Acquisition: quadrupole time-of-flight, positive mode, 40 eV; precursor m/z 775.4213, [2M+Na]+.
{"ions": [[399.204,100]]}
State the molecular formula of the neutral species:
C24H28N2O2
Interpreted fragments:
399.204 C24H28N2NaO2+
